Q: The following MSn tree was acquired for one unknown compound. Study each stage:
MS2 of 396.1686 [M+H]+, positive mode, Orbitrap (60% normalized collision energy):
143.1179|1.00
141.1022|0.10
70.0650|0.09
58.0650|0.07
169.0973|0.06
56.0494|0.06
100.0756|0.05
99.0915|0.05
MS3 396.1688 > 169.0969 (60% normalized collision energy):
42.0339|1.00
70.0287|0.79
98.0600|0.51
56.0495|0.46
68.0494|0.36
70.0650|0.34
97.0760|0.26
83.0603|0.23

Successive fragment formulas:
C19H27ClN3O4+ -(C11H14ClNO2)-> C8H13N2O2+
formula	C19H26ClN3O4
smiles	O=C(Nc1cc(Cl)ccc1OCC1CCCO1)N1CCN2CCOCC2C1
